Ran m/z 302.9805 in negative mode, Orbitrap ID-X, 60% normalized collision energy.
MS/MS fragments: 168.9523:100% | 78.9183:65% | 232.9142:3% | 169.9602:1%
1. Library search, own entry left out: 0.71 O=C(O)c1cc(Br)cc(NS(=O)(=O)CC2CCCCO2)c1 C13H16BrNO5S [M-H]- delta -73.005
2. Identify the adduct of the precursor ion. [M-H]-
3. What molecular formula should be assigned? C10H13BrN2O2S
4. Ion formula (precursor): C10H12BrN2O2S-
5. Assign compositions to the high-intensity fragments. 232.9142 C6H4BrNO2S-, 78.9183 Br-
6. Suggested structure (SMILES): O=S(=O)(Nc1ccc(Br)cc1)N1CCCC1
